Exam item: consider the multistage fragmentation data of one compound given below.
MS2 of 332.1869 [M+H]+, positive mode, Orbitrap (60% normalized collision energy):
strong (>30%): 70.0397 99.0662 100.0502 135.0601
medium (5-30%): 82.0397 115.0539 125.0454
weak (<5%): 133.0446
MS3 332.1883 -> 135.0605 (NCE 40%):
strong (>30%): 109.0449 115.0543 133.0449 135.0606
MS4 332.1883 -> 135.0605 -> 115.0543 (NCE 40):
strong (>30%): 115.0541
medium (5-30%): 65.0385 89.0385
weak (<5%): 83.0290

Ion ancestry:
C17H23FN5O+ -(C8H15N5O)-> C9H8F+ -(FH)-> C9H7+
Q: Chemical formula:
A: C17H22FN5O
Q: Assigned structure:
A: C1CC(NC(=O)NCc2ncnn2C(C)(C)C)c2ccc(F)cc21
